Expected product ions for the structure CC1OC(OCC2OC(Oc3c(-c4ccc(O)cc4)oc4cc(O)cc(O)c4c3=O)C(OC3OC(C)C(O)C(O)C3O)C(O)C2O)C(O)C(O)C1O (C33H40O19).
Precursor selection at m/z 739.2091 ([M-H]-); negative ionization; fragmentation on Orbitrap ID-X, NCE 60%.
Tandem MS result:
SMALL, below 5%: m/z 107.014 [C6H3O2-],151.003 [C7H3O4-],211.039,229.050,257.044 [C14H9O5-]
MEDIUM, 5-30%: m/z 256.036 [C14H8O5-],285.039 [C15H9O6-]
LARGE, above 30% of base peak: m/z 227.034,255.028 [C14H7O5-],284.031 [C15H8O6-]
